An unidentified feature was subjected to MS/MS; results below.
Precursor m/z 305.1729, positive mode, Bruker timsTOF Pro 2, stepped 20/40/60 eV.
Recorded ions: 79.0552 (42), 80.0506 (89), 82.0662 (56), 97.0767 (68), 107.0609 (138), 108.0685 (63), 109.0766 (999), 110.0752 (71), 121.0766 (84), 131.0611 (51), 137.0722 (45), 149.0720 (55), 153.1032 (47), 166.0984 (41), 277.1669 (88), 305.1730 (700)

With [M+H]+ as the ion type, we get M = 305.1729 - 1.0073 = 304.1656.
Formula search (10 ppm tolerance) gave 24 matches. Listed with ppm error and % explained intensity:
C11H21FN6O3 -1.0 ppm, 91%
C14H20N6O2 +2.8 ppm, 96%
C9H21ClN10 +5.6 ppm, 91%
C11H24N6O2S -8.3 ppm, 90%
The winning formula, C14H20N6O2, shows a +2.8 ppm deviation and RDBE 8.
Which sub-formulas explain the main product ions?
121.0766 C7H9N2+, loss of C7H12N4O2
109.0766 C6H9N2+, loss of C8H12N4O2
107.0609 C6H7N2+, loss of C8H14N4O2
97.0767 C5H9N2+, loss of C9H12N4O2
80.0506 C5H6N+, loss of C9H15N5O2
Answer: C14H20N6O2, COC1CN(C(=O)Cn2nc(C)cc2C)CC1c1c[nH]nn1
